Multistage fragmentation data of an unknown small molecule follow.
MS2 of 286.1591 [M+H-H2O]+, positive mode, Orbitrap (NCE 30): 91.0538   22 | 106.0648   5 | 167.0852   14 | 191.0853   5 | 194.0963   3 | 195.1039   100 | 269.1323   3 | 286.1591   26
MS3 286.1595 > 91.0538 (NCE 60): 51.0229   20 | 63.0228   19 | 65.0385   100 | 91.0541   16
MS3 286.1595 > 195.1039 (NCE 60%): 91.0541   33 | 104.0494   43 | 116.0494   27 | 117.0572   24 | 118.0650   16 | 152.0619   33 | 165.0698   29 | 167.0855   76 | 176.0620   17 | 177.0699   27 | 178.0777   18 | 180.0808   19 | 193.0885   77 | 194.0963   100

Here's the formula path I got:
C21H20N+ -(C14H13N)-> C7H7+
C21H20N+ -(C7H7)-> C14H13N+
FORMULA	C21H21NO
SMILES	NC(Cc1ccccc1)C(O)(c1ccccc1)c1ccccc1
